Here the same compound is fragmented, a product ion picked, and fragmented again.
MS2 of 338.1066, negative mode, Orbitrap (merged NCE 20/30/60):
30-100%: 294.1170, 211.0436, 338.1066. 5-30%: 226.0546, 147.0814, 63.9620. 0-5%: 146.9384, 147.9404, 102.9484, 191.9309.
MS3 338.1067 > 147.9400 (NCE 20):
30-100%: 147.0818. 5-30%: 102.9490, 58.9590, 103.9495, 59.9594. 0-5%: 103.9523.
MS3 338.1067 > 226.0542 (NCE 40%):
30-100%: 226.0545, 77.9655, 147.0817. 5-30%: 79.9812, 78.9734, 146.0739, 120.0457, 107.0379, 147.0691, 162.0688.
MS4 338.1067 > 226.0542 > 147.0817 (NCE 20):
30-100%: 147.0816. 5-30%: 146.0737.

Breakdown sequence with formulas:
C16H20NO5S- -(C6H8O2)-> C10H12NO3S- -(HNO2S)-> C10H11O-
Adduct	[M-H]-
Formula	C16H21NO5S
Smiles	CC1C(C(=O)O)CCN1S(=O)(=O)c1ccc2c(c1)CC(C)(C)O2
